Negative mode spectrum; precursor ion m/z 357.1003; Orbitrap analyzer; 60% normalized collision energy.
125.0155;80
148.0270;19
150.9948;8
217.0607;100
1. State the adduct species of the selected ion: [M-H]-
2. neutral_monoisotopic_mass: 358.1084
3. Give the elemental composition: C19H19ClN2O3
4. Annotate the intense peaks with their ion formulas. 217.0607 C11H9N2O3-, 150.9948 C8H4ClO-, 125.0155 C7H6Cl-
5. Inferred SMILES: COc1ccc(NC(=O)Cc2ccc(Cl)cc2)cc1N1CCCC1=O
